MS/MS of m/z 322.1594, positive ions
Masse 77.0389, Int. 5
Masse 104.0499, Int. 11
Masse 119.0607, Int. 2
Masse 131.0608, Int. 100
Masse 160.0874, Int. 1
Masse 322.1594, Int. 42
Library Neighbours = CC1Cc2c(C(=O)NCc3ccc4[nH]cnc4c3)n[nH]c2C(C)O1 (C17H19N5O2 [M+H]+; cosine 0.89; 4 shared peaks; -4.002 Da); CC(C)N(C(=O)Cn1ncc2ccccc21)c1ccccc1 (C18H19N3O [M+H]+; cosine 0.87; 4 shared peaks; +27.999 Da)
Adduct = [M+H]+
Candidate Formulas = C24H19N (+1.2 ppm), C16H23N3O2S (+3.2 ppm), C21H23NS (-9.3 ppm); 33 CHNOPSFCl formulas within 10 ppm
Formula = C16H23N3O2S
Diagnostic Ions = 77.0389 = phenyl
Groups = sulfonamide; benzene ring; imidazole
Smiles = CN(Cc1nc2ccccc2[nH]1)S(=O)(=O)CCC1CCCC1
Instrument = Bruker timsTOF Pro 2
Collision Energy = 20/40/60 eV combined
Ccs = 182.7
